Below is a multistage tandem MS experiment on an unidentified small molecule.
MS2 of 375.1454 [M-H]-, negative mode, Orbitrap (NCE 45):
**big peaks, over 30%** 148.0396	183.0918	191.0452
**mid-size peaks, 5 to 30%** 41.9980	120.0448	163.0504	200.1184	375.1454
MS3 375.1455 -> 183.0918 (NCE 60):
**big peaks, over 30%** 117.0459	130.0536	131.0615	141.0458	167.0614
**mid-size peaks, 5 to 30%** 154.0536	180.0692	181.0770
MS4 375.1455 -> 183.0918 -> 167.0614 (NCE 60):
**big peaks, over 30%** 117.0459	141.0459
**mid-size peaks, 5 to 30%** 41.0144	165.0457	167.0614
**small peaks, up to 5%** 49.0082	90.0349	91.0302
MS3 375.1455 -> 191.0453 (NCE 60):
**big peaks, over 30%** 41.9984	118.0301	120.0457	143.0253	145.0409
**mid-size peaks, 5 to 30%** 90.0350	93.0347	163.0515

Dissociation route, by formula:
C21H19N4O3- -(C9H8N2O3)-> C12H11N2- -(CH4)-> C11H7N2-
C21H19N4O3- -(C12H12N2)-> C9H7N2O3-
formula	C21H20N4O3
name	[2-(1H-benzimidazol-2-yl)piperidin-1-yl](3-hydroxy-2H-1,4-benzoxazin-6-yl)methanone
smiles	O=C1COc2ccc(C(=O)N3CCCCC3c3nc4ccccc4[nH]3)cc2N1
